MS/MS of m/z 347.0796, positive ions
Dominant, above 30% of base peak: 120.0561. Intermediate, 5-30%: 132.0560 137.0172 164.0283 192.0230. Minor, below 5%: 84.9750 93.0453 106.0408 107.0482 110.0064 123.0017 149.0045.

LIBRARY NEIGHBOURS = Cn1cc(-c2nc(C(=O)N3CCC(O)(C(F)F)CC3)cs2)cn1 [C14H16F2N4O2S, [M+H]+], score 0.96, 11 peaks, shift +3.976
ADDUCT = [M+H]+
NEUTRAL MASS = 346.0711
CANDIDATE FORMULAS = C13H13F3N4O2S (+3.4 ppm), C11H20Cl2N2O6 (+7.2 ppm), C18H18O3S2 (+7.5 ppm); 113 CHNOPSFCl formulas within 10 ppm
FORMULA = C13H13F3N4O2S
FRAGMENTS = 192.0230 C8H6N3OS+, 164.0283 C7H6N3S+, 137.0172 C6H5N2S+
SMILES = COC1(C(F)(F)F)CN(C(=O)c2csc(-c3cnn(C)c3)n2)C1
INSTRUMENT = Bruker timsTOF Pro 2
COLLISION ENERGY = 60 eV
CCS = 176.6
